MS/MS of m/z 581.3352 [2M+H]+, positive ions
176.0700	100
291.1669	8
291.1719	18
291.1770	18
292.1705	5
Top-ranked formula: C16H22N2O3. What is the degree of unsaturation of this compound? 7. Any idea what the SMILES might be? CC(=O)Nc1cc(C(=O)N2CC(C)OC(C)C2)ccc1C. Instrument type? Bruker timsTOF Pro 2. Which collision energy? 40 eV. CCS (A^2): 237.6.
